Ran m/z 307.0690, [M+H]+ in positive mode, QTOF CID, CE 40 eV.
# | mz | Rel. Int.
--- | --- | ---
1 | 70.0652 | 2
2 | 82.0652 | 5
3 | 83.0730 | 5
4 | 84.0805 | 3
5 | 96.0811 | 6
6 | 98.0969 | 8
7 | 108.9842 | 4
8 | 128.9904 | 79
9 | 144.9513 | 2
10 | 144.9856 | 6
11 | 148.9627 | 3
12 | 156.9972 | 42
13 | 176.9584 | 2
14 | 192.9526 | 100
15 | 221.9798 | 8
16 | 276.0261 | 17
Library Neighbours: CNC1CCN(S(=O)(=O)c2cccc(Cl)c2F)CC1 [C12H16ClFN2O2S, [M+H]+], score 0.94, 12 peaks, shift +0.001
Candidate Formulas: C11H15ClN2O6 (-0.5 ppm), C11H19N2O2PS2 (-2.7 ppm), C12H16ClFN2O2S (+4.0 ppm), C15H15ClN2OS (+7.7 ppm), C13H17ClFO3P (+9.6 ppm); 78 CHNOPSFCl formulas within 10 ppm
Formula: C12H16ClFN2O2S
Precursor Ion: C12H17ClFN2O2S+
Neutral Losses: CH5N (methylamine) to 276.0261
Smiles: CNCC1CCCN1S(=O)(=O)c1cccc(Cl)c1F
